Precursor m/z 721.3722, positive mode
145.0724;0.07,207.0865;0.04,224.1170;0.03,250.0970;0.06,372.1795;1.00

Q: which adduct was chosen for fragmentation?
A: [2M+Na]+
Q: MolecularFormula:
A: C20H23N5O
Q: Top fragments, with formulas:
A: 372.1795 C20H23N5NaO+; 224.1170 C12H15N3Na+
Q: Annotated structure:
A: Cc1cccc(CNC(=O)NC(C)c2cnn(Cc3ccccc3)c2)n1
Q: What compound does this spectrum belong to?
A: 3-[1-(1-benzyl-1H-pyrazol-4-yl)ethyl]-1-[(6-methylpyridin-2-yl)methyl]urea
Q: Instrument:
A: Bruker timsTOF Pro 2
Q: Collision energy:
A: stepped 20/40/60 eV
Q: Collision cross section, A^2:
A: 253.9
